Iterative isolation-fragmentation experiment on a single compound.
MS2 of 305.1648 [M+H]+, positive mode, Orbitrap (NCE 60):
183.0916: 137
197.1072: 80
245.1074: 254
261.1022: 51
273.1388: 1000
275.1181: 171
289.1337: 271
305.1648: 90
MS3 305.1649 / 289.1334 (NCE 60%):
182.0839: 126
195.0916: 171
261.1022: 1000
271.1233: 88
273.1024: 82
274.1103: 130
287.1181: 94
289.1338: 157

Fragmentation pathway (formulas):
C20H21N2O+, minus CH4 gives C19H17N2O+
{"formula": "C20H20N2O", "smiles": "COc1ccccc1Nc1c2c(nc3ccccc13)CCCC2"}
